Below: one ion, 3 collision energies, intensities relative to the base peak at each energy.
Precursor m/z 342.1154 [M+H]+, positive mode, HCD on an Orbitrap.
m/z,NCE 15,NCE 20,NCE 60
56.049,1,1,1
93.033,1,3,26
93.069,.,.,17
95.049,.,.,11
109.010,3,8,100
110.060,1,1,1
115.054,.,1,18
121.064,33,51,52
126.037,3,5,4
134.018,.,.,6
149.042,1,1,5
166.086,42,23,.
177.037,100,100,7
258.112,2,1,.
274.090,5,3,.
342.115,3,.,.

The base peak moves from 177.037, C10H9OS+, at the lowest energy to 109.010, C6H5S+, at the highest.
- Which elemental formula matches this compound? C19H19NO3S
- Proposed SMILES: CC(Oc1ccccc1)C(=O)NCC(c1ccsc1)c1ccco1
